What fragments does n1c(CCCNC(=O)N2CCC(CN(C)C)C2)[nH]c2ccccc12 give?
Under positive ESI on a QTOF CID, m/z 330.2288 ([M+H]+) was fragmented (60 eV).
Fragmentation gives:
84.081 6, 92.050 11, 119.061 8, 131.061 33, 132.068 18, 145.076 9, 159.092 100, 202.098 13
Ion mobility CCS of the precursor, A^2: 188.8
